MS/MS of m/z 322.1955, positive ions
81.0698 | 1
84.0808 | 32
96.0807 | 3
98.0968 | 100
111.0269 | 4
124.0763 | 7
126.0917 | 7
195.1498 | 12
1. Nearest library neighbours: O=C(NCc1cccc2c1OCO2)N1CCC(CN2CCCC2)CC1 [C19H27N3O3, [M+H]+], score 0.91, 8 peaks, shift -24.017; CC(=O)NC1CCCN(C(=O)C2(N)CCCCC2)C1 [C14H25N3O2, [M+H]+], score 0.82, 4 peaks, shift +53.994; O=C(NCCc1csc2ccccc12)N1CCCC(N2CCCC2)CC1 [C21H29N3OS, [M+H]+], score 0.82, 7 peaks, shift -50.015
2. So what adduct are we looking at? [M+H]+
3. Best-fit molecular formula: C17H27N3OS
4. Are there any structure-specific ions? 84.0808 = tetrahydropyridinium (piperidine type)
5. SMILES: O=C(NCCc1cccs1)N1CCC(CN2CCCC2)CC1
6. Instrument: Bruker timsTOF Pro 2
7. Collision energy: 40 eV
8. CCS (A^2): 171.2
